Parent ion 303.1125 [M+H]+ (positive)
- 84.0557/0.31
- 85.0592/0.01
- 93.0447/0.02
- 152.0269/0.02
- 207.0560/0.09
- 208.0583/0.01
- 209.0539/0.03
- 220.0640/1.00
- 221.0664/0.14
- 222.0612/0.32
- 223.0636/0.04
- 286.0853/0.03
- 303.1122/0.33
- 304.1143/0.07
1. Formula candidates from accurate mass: C11H24ClFN2S2 (-0.4 ppm), C19H14N2O2 (-1.0 ppm), C14H15ClN6 (+1.8 ppm), C9H17F3N4O2S (+9.2 ppm); 50 CHNOPSFCl formulas within 10 ppm
2. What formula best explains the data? C14H15ClN6
3. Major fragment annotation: 220.0640 C11H11ClN3+; 207.0560 C10H10ClN3+; 84.0557 C3H6N3+
4. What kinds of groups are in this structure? benzene ring; pyrazole; aryl chloride
5. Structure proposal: Cn1ncnc1CNc1cnn(-c2cccc(Cl)c2)c1C
6. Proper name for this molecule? 1-(3-chlorophenyl)-5-methyl-N-[(1-methyl-1H-1,2,4-triazol-5-yl)methyl]-1H-pyrazol-4-amine
7. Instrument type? Bruker timsTOF Pro 2
8. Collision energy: 20 eV
9. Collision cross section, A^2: 174.3
